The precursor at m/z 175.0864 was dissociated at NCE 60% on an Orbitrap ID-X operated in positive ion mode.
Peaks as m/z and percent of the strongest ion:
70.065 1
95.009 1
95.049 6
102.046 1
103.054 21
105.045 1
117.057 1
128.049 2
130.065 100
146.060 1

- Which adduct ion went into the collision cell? [M+H]+
- Proposed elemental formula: C10H10N2O
- Name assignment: indole-3-acetamide
- Give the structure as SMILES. NC(=O)Cc1c[nH]c2ccccc12
- Which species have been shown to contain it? Pseudomonas savastanoi, Arabidopsis thaliana
